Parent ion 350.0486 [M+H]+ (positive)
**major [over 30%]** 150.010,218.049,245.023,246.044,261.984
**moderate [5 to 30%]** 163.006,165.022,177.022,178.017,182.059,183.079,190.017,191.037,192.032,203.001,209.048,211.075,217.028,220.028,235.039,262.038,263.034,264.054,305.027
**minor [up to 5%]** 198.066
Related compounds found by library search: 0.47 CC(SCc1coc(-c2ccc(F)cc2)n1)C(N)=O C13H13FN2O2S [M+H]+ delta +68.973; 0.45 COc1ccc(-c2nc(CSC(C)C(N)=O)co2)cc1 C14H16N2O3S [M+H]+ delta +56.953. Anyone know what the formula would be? C14H12ClN5O2S. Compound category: Azoles / Pyrazoles. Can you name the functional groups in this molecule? amide, thioether, benzene ring, pyrazole, pyrimidine, aryl chloride. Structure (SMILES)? CC(Sc1nc2c(cnn2-c2cccc(Cl)c2)c(=O)[nH]1)C(N)=O. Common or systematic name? HS38. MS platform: Orbitrap ID-X. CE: NCE 60%.
